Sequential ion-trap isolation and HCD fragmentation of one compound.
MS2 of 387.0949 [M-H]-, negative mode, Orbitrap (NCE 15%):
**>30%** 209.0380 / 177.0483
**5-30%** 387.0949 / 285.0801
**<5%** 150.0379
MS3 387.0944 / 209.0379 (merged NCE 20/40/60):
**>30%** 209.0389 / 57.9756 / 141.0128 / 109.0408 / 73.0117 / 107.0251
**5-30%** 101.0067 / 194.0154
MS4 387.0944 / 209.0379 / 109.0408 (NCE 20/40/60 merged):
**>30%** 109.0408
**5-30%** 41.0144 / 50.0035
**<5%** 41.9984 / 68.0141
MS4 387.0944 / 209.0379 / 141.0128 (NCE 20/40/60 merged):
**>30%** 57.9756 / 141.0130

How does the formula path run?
C18H19N4O2S2-, minus C9H10N2S gives C9H9N2O2S-, minus C4H4OS gives C5H5N2O-
C18H19N4O2S2-, minus C9H10N2S gives C9H9N2O2S-, minus C4H4O gives C5H5N2OS-
Formula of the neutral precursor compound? C18H20N4O2S2
Structure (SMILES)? CCC(Sc1nc(=O)cc(C)[nH]1)C(=O)Nc1sc2c(c1C#N)CCCC2
